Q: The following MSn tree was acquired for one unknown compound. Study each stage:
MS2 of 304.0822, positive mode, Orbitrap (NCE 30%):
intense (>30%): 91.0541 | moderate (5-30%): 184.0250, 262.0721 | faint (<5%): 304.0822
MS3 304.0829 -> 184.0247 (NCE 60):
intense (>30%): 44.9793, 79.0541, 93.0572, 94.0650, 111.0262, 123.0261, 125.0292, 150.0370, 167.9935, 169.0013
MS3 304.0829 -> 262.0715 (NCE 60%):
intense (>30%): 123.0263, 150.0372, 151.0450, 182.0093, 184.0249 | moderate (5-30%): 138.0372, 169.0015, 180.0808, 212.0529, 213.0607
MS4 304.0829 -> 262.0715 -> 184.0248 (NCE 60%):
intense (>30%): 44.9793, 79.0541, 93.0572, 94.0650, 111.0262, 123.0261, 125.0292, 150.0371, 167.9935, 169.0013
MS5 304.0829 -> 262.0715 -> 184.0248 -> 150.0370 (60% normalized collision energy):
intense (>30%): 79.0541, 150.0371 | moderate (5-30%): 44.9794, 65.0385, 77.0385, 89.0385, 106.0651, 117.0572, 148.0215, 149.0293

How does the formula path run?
C16H18NOS2+ -(C8H8O)-> C8H10NS2+
C16H18NOS2+ -(C2H2O)-> C14H16NS2+ -(C6H6)-> C8H10NS2+ -(H2S)-> C8H8NS+
How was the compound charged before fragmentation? [M+H]+
Formula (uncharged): C16H17NOS2
Inferred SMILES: CSc1cc(C)n(Cc2ccccc2)c(=S)c1C(C)=O
